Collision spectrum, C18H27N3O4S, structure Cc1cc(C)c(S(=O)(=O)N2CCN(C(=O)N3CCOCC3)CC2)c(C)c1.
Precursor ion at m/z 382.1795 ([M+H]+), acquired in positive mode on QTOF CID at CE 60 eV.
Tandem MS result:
mid: m/z 88.0754,104.0614,114.0552,117.0701
high: m/z 70.0288,91.0542,119.0860
Ion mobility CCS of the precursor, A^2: 186.9
